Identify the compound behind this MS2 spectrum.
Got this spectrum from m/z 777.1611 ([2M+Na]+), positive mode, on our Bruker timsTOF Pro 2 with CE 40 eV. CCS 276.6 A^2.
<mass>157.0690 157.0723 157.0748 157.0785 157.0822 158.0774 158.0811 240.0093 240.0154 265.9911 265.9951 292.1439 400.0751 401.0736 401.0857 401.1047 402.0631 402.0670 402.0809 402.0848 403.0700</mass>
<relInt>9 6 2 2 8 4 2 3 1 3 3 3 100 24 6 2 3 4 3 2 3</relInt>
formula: C17H19N3O3S2
smiles: CC1CC(NC(=O)Nc2cccc(C3CC3)n2)c2ccsc2S1(=O)=O
